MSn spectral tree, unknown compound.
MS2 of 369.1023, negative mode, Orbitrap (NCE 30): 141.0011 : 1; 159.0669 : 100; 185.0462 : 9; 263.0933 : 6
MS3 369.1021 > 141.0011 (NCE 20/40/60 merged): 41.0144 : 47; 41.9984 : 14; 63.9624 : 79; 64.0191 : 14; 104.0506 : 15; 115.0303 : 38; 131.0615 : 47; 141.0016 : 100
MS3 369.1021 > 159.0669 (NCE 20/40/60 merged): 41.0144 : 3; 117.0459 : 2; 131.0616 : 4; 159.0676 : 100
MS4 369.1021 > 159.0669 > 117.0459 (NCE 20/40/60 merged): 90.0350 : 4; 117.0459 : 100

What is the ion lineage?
C18H17N4O3S- -(C12H12N4O)-> C6H5O2S-
C18H17N4O3S- -(C10H10O3S)-> C8H7N4- -(CH2N2)-> C7H5N2-
Adduct: [M-H]-
Formula: C18H18N4O3S
Smiles: CC(C)S(=O)(=O)c1ccccc1C(=O)Nc1cccc(-c2ncn[nH]2)c1
Name: 2-(propane-2-sulfonyl)-N-[3-(4H-1,2,4-triazol-3-yl)phenyl]benzamide
